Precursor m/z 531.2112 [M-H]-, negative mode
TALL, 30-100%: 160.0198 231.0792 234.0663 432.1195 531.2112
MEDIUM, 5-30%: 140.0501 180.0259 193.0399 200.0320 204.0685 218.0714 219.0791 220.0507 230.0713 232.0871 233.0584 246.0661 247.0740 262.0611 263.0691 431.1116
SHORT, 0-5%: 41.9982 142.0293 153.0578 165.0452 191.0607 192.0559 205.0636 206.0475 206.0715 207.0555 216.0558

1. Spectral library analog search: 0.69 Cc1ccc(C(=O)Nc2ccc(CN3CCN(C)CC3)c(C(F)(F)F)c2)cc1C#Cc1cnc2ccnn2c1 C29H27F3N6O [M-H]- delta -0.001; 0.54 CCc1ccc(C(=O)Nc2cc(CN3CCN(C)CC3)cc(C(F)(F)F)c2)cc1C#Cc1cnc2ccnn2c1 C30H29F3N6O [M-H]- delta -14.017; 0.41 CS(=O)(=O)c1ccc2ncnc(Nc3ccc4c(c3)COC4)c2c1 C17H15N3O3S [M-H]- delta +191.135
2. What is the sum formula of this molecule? C29H27F3N6O
3. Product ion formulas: 263.0691 C15H10F3O-, 232.0871 C15H10N3-, 218.0714 C14H8N3-
4. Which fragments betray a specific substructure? 41.9982 = cyanate
5. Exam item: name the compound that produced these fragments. Ponatinib
6. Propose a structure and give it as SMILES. Cc1ccc(C(=O)Nc2ccc(CN3CCN(C)CC3)c(C(F)(F)F)c2)cc1C#Cc1cnc2cccnn12
7. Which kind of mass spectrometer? Orbitrap ID-X, MSn scans merged into one pseudo-MS2
8. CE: merged NCE 20/40/45/60
